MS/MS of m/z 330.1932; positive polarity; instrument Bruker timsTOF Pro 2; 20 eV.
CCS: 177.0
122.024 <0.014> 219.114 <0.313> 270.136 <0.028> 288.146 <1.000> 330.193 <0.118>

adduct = [M+H]+
formula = C17H23N5O2
fragments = 288.146 C14H18N5O2+, 219.114 C12H15N2O2+
neutral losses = C3H6 (propene) to 288.146
groups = amide; pyridine; piperidine
smiles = CC(C)Oc1cccc(C(=O)N2CCCC(Cn3cncn3)C2)n1
